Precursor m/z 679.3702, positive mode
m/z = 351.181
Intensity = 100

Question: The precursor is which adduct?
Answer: [2M+Na]+
Question: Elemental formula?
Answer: C18H24N4O2
Question: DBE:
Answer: 9
Question: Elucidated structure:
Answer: Cc1ccc(C(=O)NC2CC2)cc1NCc1nc(CC(C)C)no1
Question: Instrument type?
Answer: Bruker timsTOF Pro 2
Question: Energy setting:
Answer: stepped 20/40/60 eV
Question: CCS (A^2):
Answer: 254.8
